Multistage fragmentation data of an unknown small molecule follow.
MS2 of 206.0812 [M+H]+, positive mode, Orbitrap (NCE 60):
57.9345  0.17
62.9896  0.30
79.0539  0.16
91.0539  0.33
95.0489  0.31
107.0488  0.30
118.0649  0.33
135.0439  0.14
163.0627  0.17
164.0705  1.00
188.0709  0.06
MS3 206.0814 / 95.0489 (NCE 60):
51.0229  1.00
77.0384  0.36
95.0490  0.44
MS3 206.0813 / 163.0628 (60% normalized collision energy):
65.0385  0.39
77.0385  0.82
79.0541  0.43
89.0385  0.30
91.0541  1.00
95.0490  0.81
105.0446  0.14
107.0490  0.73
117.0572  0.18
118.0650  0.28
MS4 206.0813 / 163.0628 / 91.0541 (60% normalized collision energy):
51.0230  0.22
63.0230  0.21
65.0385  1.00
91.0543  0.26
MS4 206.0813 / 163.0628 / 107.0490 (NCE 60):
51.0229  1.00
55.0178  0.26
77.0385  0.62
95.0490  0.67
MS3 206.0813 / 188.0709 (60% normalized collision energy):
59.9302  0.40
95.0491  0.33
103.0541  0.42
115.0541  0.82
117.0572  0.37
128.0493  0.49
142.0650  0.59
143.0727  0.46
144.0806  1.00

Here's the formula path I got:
C11H12NO3+, minus C5H5NO2 gives C6H7O+
C11H12NO3+, minus C2H3O gives C9H9NO2+, minus C2H2NO2 gives C7H7+
C11H12NO3+, minus C2H3O gives C9H9NO2+, minus C2H2NO gives C7H7O+
C11H12NO3+, minus H2O gives C11H10NO2+
1. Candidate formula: C11H11NO3
2. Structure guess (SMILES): CN1C(=O)CCc2ccc(C(=O)O)cc21
